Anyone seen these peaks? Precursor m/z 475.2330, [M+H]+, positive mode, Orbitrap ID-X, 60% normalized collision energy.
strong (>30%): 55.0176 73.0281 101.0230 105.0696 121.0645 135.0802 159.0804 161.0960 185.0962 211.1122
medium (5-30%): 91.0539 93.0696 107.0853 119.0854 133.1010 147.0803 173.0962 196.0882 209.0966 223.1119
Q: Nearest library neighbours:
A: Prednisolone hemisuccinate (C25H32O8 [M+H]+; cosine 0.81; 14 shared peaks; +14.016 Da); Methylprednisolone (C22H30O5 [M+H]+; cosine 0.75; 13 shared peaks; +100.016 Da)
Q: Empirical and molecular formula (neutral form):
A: C26H34O8
Q: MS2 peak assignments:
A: 161.0960 C11H13O+, 135.0802 C9H11O+, 101.0230 C4H5O3+
Q: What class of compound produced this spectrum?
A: Steroids and steroid derivatives / Pregnane steroids
Q: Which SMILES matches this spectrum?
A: CC1CC2C(C(O)CC3(C)C2CCC3(O)C(=O)COC(=O)CCC(=O)O)C2(C)C=CC(=O)C=C12
Q: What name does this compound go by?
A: Methylprednisolone hemisuccinate
